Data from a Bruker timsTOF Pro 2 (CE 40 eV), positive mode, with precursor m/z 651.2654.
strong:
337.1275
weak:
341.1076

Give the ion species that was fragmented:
[2M+Na]+
Neutral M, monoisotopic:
314.1379
Top-ranked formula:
C16H18N4O3
What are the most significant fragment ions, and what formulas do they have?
337.1275 C16H18N4NaO3+
